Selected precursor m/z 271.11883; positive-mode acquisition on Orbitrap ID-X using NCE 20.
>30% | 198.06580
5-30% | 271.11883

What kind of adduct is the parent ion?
[M+H]+
Give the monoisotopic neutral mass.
270.1117
What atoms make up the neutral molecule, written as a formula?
C14H14N4O2
Major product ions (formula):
198.06580 C11H8N3O+
Q: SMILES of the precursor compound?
N(c1cccc(C(=O)N2CC(O)C2)c1)c1ncccn1
